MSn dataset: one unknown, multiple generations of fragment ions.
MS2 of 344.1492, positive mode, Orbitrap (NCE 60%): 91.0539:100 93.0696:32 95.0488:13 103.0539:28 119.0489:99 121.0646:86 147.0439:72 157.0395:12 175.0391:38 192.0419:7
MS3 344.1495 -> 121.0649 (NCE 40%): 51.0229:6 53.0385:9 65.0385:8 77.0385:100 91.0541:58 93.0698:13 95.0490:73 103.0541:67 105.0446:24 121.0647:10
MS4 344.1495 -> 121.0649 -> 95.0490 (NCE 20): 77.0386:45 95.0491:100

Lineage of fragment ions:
C19H22NO5+ -(C11H13NO4)-> C8H9O+ -(C2H2)-> C6H7O+
- Ionized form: [M+H]+
- What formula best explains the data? C19H21NO5
- Class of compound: Phenylpropanoids and polyketides / Cinnamic acids and derivatives
- Enter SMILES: COc1cc(C=CC(=O)NCCc2ccc(O)cc2)cc(OC)c1O
- Identified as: N-Trans-Sinapoyltyramine
- Reported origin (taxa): Raphanus sativus, Lindera glauca
